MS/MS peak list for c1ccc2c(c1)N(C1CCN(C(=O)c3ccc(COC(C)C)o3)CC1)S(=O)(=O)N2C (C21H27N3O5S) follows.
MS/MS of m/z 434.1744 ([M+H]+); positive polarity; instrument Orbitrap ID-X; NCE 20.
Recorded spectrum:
M/Z;relative abundance;ion
81.033;7;C5H5O+
109.028;4;C6H5O2+
119.060;4;C7H7N2+
159.092;7;C10H11N2+
162.091;11;C10H12NO+
167.070;7;C9H11O3+
187.123;35;C12H15N2+
190.086;22;C11H12NO2+
227.081;3;
248.128;3;C14H18NO3+
250.144;7;C14H20NO3+
282.160;7;C17H20N3O+
292.075;2;C13H14N3O3S+
310.155;8;C18H20N3O2+
374.116;100;C18H20N3O4S+
434.174;10;C21H28N3O5S+
